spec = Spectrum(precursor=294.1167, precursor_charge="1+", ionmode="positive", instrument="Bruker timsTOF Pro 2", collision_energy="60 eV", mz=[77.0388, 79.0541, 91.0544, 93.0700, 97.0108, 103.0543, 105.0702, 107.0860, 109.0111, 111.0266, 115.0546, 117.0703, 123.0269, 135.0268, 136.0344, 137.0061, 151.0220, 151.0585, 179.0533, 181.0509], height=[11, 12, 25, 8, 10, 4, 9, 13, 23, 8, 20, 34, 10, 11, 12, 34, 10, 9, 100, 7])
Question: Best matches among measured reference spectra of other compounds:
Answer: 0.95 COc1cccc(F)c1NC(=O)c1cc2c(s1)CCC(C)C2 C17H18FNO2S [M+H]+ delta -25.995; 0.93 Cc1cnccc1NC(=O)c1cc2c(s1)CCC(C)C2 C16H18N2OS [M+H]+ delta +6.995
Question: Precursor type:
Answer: [M+H]+
Question: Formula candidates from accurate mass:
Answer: C8H19N7OS2 (+0.6 ppm), C15H19NO3S (+2.9 ppm), C11H18F2N3O2P (-3.6 ppm), C13H16FN5S (-5.5 ppm); 25 CHNOPSFCl formulas within 10 ppm
Question: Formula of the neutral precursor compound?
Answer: C15H19NO3S
Question: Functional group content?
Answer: carboxylic acid; amide; pyrrolidine; thiophene
Question: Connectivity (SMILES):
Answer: CC1CCc2sc(C(=O)N3CCC(C(=O)O)C3)cc2C1
